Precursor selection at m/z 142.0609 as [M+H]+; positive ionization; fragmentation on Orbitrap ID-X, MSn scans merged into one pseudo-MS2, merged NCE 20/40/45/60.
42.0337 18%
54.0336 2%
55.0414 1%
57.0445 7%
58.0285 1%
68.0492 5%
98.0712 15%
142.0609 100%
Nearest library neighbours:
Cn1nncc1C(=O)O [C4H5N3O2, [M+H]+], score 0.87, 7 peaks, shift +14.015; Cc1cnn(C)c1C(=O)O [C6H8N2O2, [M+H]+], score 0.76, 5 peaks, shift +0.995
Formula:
C5H7N3O2
Peak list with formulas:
98.0712 C4H8N3+
Report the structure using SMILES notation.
Cc1nnn(C)c1C(=O)O
Any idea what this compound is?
1,4-dimethyl-1-1,2,3-triazole-5-carboxylic acid
